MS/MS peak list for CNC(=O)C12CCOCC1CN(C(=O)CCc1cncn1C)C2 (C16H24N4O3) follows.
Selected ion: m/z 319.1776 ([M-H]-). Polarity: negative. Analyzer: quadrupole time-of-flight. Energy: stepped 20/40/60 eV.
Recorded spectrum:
mz,intensity
135.0556,7
152.0828,16
153.0664,4
183.1139,35
232.1458,41
244.1456,22
262.1555,5
319.1787,100
